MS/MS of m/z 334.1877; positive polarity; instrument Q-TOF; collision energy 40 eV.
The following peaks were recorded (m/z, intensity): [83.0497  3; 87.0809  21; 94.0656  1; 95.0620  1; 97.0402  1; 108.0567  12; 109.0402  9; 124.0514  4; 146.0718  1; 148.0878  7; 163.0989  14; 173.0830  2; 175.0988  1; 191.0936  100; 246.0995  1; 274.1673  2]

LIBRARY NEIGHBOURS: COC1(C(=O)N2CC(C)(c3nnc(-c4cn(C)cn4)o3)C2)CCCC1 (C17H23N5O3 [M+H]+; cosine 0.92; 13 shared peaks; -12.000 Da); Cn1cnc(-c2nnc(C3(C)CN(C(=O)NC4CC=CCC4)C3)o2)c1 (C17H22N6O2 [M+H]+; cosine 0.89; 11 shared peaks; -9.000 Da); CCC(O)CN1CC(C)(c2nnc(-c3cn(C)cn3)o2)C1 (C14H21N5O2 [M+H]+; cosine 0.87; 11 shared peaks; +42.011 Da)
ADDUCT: [M+H]+
CANDIDATE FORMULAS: C8H25ClFN9O2 (+0.1 ppm), C16H23N5O3 (+1.0 ppm), C13H27ClF3N3O (+2.8 ppm), C15H28ClN3O3 (-4.5 ppm), C14H20FN9 (-6.4 ppm); 22 CHNOPSFCl formulas within 10 ppm
FORMULA: C16H23N5O3
FRAGMENTS: 191.0936 C9H11N4O+; 163.0989 C8H11N4+; 109.0402 C5H5N2O+; 108.0567 C5H6N3+; 87.0809 C5H11O+
RDBE: 8
SMILES: CCC(C)(OC)C(=O)N1CC(C)(c2nnc(-c3cn(C)cn3)o2)C1
NAME: 2-methoxy-2-methyl-1-{3-methyl-3-[5-(1-methyl-1H-imidazol-4-yl)-1,3,4-oxadiazol-2-yl]azetidin-1-yl}butan-1-one
